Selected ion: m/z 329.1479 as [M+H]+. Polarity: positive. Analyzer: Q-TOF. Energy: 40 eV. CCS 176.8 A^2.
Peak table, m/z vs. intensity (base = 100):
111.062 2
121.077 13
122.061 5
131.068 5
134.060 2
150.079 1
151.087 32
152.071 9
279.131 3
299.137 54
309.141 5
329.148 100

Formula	C16H19F3N2O2
Smiles	C1(C(F)(F)F)CCCCC1C(=O)Nc1cnc2c(c1)COCC2
Name	rac-(1R,2R)-N-{5H,7H,8H-pyrano[4,3-b]pyridin-3-yl}-2-(trifluoromethyl)cyclohexane-1-carboxamide
